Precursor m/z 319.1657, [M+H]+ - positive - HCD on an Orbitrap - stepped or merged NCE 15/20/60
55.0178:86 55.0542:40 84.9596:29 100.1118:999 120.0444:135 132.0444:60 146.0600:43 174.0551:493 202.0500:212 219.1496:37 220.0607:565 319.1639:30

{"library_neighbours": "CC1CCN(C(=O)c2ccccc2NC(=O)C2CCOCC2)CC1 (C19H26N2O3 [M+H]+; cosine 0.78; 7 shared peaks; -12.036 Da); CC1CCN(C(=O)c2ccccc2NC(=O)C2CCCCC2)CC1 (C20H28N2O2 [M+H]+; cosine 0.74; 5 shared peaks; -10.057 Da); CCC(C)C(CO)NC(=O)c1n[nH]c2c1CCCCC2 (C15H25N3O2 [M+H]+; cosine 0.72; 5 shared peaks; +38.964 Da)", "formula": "C17H22N2O4", "fragments": "220.0607 C11H10NO4+; 202.0500 C11H8NO3+; 174.0551 C10H8NO2+; 120.0444 C7H6NO+; 100.1118 C6H14N+", "smiles": "c1ccc(NC(=O)CCC(=O)O)c(C(=O)N2CCCCCC2)c1"}
